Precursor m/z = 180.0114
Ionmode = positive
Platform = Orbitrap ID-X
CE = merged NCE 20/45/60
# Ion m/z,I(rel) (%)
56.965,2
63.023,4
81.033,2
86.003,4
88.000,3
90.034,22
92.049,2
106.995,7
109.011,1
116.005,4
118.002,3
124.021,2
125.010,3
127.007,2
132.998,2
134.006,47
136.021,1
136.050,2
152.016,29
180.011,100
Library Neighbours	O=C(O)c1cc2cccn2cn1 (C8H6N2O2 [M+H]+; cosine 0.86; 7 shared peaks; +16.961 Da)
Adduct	[M+H]+
Candidate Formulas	C8H5NO2S (+0.1 ppm)
Formula	C8H5NO2S
Precursor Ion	C8H6NO2S+
Smiles	OC(=O)c1nc2ccccc2s1
Name	Benzothiazole-2-carboxylic acid
